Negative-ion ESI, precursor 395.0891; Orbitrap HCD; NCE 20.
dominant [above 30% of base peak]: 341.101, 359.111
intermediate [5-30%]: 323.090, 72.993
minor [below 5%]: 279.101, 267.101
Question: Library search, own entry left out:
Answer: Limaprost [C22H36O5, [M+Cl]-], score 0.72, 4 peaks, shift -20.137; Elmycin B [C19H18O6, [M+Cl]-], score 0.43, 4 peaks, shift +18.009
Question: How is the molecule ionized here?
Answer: [M+Cl]-
Question: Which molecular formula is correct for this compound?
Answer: C19H20O7
Question: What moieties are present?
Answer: ketone; phenol; alcohol; benzene ring; epoxide
Question: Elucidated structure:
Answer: CC1CC(=O)C2C(O)(C1)CC(O)C13OC21C(=O)c1cccc(O)c1C3O
